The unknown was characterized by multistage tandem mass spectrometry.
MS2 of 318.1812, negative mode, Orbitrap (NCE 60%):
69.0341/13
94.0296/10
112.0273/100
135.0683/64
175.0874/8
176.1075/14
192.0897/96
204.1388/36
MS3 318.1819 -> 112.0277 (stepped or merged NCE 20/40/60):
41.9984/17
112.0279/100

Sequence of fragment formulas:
C17H24N3O3- -(C13H20NO)-> C4H4N2O2-
Name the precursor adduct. [M-H]-. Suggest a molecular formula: C17H25N3O3. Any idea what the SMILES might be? CCc1cc(C(=O)N(CC(=O)NC)CC2CCC2)cn(C)c1=O.
